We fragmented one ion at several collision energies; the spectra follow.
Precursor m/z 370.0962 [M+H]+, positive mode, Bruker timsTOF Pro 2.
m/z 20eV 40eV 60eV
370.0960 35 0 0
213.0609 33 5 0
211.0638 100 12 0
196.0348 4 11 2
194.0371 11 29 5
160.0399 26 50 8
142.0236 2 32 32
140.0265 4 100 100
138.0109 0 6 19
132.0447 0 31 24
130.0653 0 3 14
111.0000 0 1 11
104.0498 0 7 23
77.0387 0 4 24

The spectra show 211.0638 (C10H12ClN2O+) as the strongest signal at low energy, with 140.0265 (C7H7ClN+) taking its place at high energy.
Assigned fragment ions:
211.0638 C10H12ClN2O+, 194.0371 C10H9ClNO+, 160.0399 C9H6NO2+, 140.0265 C7H7ClN+, 138.0109 C7H5ClN+, 132.0447 C8H6NO+, 130.0653 C9H8N+, 111.0000 C6H4Cl+
So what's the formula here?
C19H16ClN3O3
Top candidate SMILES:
c1cc(N2CCC(NC(=O)Cc3noc4ccccc34)C2=O)ccc1Cl
